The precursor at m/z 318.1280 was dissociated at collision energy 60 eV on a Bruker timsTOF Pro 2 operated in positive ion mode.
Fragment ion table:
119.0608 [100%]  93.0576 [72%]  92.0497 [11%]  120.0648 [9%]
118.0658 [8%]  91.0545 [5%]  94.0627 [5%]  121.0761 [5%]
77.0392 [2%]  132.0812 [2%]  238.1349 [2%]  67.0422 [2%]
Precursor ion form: [M+H]+. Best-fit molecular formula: C16H19N3O2S. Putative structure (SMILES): Cc1ccc(S(=O)(=O)N2CCc3cnccc32)cc1N(C)C. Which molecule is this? N,N,2-trimethyl-5-{1H,2H,3H-pyrrolo[3,2-c]pyridine-1-sulfonyl}aniline.
